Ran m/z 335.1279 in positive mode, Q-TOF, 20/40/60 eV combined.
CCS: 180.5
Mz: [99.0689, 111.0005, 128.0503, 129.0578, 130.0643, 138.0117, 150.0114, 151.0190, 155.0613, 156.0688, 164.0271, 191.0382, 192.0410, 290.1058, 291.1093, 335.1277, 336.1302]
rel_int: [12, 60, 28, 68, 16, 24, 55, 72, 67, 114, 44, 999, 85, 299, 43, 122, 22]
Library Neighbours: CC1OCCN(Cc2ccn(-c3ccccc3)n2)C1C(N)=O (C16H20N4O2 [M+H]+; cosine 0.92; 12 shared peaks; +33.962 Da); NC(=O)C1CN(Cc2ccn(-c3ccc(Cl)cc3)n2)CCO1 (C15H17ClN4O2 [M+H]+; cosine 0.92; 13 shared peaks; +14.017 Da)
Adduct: [M+H]+
Formula: C16H19ClN4O2
Fragments: 290.1058 C15H17ClN3O+; 191.0382 C10H8ClN2+; 156.0688 C10H8N2+
Neutral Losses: CH3NO (formamide (or NH3 + CO)) to 290.1058
Smiles: O1CCN(Cc2ccn(-c3ccc(Cl)cc3)n2)C(C(N)=O)C1C
